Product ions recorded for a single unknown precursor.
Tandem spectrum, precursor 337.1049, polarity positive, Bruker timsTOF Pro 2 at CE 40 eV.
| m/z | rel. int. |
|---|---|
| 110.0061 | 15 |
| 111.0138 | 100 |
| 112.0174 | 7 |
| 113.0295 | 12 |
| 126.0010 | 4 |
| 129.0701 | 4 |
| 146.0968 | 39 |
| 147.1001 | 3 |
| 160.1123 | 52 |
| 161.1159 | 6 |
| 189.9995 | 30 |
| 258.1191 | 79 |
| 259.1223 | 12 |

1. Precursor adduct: [M+H]+
2. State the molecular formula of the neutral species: C16H20N2O2S2
3. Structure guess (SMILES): c12ccccc1CCN(Cc1csc(CS(C)(=O)=O)n1)CC2
